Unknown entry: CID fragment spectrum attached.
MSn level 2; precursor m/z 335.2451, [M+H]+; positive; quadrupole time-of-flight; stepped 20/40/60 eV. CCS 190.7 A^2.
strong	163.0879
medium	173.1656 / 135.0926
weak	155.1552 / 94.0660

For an [M+H]+ ion, the uncharged species has mass 335.2451 - 1.0073 = 334.2378 Da.
Got 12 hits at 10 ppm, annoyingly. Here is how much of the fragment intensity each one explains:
C11H30N10S +0.8 ppm, 15%
C18H30N4O2 +2.8 ppm, 100%
C13H31ClN8 +5.4 ppm, 93%
Looks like C18H30N4O2 is the answer: fragments fit, +2.8 ppm, RDBE 6.
Explaining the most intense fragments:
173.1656 C9H21N2O+, loss of C9H10N2O
163.0879 C9H11N2O+, loss of C9H20N2O
135.0926 C8H11N2+, loss of C10H20N2O2
Candidate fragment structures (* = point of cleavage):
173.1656 *N1CCN(CC(C)(C)O)C(C)C1
163.0879 *C(=O)Nc1c(C)cc(C)nc1C
135.0926 *Nc1c(C)cc(C)nc1C
These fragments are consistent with 4-(2-hydroxy-2-methylpropyl)-3-methyl-N-(2,4,6-trimethylpyridin-3-yl)piperazine-1-carboxamide, C18H30N4O2 (Cc1cc(C)c(NC(=O)N2CCN(CC(C)(C)O)C(C)C2)c(C)n1).
